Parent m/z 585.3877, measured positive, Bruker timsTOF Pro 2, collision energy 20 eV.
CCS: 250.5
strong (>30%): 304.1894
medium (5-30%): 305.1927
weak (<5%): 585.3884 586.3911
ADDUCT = [2M+Na]+
FORMULA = C16H27NO3
FRAGMENTS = 304.1894 C16H27NNaO3+
